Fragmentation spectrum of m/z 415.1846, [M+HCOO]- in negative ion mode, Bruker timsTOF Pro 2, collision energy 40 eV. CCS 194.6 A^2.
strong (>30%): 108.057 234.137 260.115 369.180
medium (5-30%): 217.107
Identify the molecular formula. C17H22N8O2
Write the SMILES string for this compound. CNc1cnc(C(=O)NC2CCCC2NC(=O)c2cnc(NC)cn2)cn1
